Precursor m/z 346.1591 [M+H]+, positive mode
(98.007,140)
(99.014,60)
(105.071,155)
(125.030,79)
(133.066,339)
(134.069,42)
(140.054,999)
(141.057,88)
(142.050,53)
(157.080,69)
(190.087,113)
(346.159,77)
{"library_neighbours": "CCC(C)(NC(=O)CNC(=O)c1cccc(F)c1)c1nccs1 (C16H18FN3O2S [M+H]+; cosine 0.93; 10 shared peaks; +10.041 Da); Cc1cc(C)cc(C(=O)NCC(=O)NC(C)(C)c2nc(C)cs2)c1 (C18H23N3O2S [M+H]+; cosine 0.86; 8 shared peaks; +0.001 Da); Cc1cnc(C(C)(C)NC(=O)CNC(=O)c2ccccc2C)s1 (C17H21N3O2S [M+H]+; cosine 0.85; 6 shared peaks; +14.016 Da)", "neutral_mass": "345.1511", "candidate_formulas": "C18H23N3O2S (+2.1 ppm), C15H27ClF3NS (+3.9 ppm), C12H28NO8P (-9.9 ppm); 59 CHNOPSFCl formulas within 10 ppm", "formula": "C18H23N3O2S", "fragments": "140.054 C7H10NS+; 133.066 C9H9O+; 105.071 C8H9+", "smiles": "CCC(C)(NC(=O)CNC(=O)c1cc(C)cc(C)c1)c1nccs1", "instrument": "Bruker timsTOF Pro 2", "collision_energy": "stepped 20/40/60 eV", "ccs": "184.7"}
